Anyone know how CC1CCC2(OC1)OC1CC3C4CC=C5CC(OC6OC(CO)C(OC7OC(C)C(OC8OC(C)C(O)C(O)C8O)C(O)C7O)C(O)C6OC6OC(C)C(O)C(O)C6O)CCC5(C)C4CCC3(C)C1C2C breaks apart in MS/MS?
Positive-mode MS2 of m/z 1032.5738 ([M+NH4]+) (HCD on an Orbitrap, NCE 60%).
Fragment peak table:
```text
(85.028 | 100) [C4H5O2+]
(83.049 | 80) [C5H7O+]
(71.049 | 42) [C4H7O+]
(111.043 | 41) [C6H7O2+]
```
